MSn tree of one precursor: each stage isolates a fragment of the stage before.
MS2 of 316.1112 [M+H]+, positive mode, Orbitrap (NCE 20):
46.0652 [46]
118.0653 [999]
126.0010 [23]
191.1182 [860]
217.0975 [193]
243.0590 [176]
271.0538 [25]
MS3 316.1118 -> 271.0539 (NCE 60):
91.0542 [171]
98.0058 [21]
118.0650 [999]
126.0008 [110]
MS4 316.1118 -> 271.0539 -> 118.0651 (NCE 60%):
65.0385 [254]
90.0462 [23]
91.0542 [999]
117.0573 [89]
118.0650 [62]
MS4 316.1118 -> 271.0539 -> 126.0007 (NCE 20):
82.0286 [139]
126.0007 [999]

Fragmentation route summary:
C16H18N3O2S+ -(C2H7N)-> C14H11N2O2S+ -(C6H3NO2S)-> C8H8N+
C16H18N3O2S+ -(C2H7N)-> C14H11N2O2S+ -(C9H7NO)-> C5H4NOS+
Question: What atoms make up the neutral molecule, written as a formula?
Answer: C16H17N3O2S
Question: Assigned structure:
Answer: CCNC(=O)C1Cc2ccccc2N1C(=O)Nc1cccs1
